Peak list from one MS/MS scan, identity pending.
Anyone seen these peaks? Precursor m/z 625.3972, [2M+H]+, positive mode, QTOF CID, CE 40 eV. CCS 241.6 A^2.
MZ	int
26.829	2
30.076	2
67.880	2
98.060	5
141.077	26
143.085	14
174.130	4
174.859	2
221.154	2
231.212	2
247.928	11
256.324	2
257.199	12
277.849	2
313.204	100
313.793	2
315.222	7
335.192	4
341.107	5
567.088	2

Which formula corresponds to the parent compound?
C18H24N4O
SMILES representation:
C1(C)(C)CCN(C(=O)c2nnn(C)c2C)CC1c1ccccc1
Which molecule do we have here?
1-(1,5-dimethyl-1H-1,2,3-triazole-4-carbonyl)-4,4-dimethyl-3-phenylpiperidine
